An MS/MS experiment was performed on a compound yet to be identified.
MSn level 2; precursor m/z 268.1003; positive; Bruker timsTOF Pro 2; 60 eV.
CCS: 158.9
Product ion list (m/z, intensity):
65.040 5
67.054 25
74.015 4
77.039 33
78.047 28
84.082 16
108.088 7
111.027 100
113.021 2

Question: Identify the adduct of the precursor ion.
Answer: [M+H]+
Question: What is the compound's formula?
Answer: C13H17NO3S
Question: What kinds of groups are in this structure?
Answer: carboxylic acid, amide, thiophene
Question: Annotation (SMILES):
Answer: Cc1ccc(CC(=O)N(C2CC2)C(C)C(=O)O)s1
